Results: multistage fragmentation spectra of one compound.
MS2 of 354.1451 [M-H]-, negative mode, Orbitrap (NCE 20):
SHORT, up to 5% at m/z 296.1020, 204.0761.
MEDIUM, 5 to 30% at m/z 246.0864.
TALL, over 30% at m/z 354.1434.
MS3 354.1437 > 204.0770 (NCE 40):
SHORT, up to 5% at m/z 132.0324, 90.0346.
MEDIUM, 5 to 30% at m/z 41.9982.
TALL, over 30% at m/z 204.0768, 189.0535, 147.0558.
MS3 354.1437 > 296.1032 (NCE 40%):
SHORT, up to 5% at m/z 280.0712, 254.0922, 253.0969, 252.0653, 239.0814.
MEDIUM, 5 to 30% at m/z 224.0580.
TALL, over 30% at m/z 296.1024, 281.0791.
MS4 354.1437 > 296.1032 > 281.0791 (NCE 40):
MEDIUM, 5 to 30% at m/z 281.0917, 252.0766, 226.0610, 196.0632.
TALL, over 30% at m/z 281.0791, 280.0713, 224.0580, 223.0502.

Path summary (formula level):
C19H20N3O4- -(C9H10O2)-> C10H10N3O2-
C19H20N3O4- -(C3H6O)-> C16H14N3O3- -(CH3)-> C15H11N3O3-
Which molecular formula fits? C19H21N3O4. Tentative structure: COc1ccc(C2=C(C(C)=O)C(C)Nc3c2c(=O)n(C)c(=O)n3C)cc1.
